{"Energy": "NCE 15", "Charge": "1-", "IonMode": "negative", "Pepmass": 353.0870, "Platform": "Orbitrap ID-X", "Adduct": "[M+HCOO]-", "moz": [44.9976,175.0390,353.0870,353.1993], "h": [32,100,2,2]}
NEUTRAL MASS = 308.0896
FORMULA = C15H16O7
PRECURSOR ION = C16H17O9-
FRAGMENTS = 44.9976 CHO2-
GROUPS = alcohol, glycoside, benzene ring
SMILES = Cc1cc(=O)oc2cc(OC3OCC(O)C(O)C3O)ccc12
